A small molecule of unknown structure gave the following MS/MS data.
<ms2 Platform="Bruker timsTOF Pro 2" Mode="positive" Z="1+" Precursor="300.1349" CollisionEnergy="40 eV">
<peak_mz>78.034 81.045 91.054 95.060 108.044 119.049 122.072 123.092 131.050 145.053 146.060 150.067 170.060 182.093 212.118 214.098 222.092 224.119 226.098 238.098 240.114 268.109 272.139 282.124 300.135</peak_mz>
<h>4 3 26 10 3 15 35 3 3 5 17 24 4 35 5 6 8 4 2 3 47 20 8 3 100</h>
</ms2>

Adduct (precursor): [M+H]+. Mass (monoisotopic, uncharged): 299.1270. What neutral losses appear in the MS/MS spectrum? CO (carbon monoxide) to 272.139, CH4O (methanol) to 268.109. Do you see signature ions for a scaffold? 91.054 = benzyl/tropylium. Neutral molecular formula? C16H17N3O3. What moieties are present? ester, methoxy, benzene ring. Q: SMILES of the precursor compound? COC(=O)C1CCc2nnc(C3Cc4ccccc4O3)n2C1.
